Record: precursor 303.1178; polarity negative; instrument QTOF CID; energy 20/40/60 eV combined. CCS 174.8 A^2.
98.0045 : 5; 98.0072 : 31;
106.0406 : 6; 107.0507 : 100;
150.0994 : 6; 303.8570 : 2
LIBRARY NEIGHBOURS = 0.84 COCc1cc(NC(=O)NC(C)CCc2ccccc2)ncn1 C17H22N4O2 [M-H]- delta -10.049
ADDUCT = [M-H]-
CANDIDATE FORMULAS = C9H20N8S2 (-0.5 ppm), C16H20N2O2S (+1.7 ppm), C11H21ClN6S (+4.5 ppm), C13H18F2N2O4 (+5.3 ppm); 42 CHNOPSFCl formulas within 10 ppm
FORMULA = C16H20N2O2S
FRAGMENTS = 107.0507 C7H7O-, 106.0406 C7H6O-, 98.0072 C4H4NS-
SMILES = CCC(Oc1ccccc1C)C(=O)NCc1cnc(C)s1
